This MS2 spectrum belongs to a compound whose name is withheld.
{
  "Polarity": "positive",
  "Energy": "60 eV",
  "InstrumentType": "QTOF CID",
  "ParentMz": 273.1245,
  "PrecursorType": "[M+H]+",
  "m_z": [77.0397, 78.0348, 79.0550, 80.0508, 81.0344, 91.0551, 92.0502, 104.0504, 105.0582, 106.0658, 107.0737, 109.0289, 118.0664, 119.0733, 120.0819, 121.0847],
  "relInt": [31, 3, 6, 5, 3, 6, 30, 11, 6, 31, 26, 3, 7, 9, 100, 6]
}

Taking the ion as [M+H]+, the neutral mass is 273.1245 - 1.0073 = 272.1172 Da.
Taking C15H16N2O3 from the 27 candidates at 10 ppm (+4.2 ppm error, RDBE 9).
Breaking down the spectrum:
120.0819 C8H10N+, loss of C7H7NO3
107.0737 C7H9N+, loss of C8H8NO3
106.0658 C7H8N+, loss of C8H9NO3
92.0502 C6H6N+, loss of C9H11NO3
77.0397 C6H5+, loss of C9H12N2O3; phenyl
Portions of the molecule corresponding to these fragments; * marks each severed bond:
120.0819 *CCc1ccc(C)nc1
107.0737 *Cc1ccc(C)nc1
106.0658 *Cc1ccc(C)nc1
92.0502 *c1ccc(C)nc1
It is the C15H16N2O3 compound drawn as Cc1ccc(CCNC(=O)c2cc(O)cc(O)c2)cn1.
